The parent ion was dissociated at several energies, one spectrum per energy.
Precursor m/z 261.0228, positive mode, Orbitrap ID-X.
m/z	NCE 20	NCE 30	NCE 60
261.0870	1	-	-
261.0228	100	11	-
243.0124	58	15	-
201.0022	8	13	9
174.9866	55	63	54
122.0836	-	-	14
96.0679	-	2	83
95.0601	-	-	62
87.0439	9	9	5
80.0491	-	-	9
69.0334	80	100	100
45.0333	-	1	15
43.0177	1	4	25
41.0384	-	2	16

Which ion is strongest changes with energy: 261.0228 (C9H14BrN2O2+) at the low end, 69.0334 (C4H5O+) at the high end.
{"adduct": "[M+H]+", "formula": "C9H13BrN2O2", "smiles": "Cc1nn(C(C)CC(=O)O)c(C)c1Br"}
